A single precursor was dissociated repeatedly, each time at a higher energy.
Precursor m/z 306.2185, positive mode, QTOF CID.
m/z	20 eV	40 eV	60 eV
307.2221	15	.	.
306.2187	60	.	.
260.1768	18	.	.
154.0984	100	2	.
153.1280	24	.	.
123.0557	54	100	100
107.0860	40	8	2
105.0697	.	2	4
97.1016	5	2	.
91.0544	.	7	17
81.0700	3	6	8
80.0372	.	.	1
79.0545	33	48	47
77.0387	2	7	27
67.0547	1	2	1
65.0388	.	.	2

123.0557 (C6H7N2O+) becomes the base peak at high energy, while 154.0984 (C7H12N3O+) holds that role at low energy.
Q: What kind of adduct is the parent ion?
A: [M+H]+
Q: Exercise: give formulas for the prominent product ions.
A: 260.1768 C15H22N3O+, 154.0984 C7H12N3O+, 153.1280 C10H17O+, 123.0557 C6H7N2O+, 107.0860 C8H11+, 91.0544 C7H7+, 79.0545 C6H7+, 77.0387 C6H5+
Q: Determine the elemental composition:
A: C17H27N3O2
Q: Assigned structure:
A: CCOC1CC(N(C)C(=O)c2cc(C)n(C)n2)C12CCCC2
